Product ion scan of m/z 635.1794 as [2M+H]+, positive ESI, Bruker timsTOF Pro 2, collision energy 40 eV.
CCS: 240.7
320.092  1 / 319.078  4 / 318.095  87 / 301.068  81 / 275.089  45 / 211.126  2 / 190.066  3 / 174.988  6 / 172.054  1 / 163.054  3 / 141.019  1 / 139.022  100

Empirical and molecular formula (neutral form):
C12H19N3O3S2
Assigned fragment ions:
174.988 C6H7O2S2+
Top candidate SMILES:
Cc1cc(C)c(S(=O)(=O)N2CCCN(C(N)=O)CC2)s1
